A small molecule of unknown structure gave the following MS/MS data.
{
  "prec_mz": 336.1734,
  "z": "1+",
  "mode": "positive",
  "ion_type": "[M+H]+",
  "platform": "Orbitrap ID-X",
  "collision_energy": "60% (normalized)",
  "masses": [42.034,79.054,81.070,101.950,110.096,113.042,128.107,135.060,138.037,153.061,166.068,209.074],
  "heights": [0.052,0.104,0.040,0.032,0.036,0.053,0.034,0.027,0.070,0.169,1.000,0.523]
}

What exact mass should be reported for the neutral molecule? 335.1667. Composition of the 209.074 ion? C10H13N2OS+. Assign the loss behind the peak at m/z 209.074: C7H13NO. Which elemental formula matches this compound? C17H25N3O2S. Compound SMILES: O=C(NCCc1nc2c(s1)CCCC2)N1CCC2(CCO2)CC1.
